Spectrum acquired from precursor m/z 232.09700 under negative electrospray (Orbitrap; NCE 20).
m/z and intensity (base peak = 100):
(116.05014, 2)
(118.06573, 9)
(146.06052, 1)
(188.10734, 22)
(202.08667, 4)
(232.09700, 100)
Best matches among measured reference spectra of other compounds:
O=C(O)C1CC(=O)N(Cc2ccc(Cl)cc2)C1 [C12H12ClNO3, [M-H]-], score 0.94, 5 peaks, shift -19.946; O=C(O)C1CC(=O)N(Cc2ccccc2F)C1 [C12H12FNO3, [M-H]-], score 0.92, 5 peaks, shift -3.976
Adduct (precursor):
[M-H]-
Write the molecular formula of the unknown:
C13H15NO3
What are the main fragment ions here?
202.08667 C12H12NO2-, 188.10734 C12H14NO-, 118.06573 C8H8N-
What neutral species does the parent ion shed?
CH2O (formaldehyde) to 202.08667, CO2 (carbon dioxide) to 188.10734
Deduced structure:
O=C(O)C1CC(=O)N(Cc2ccc(C)cc2)C1
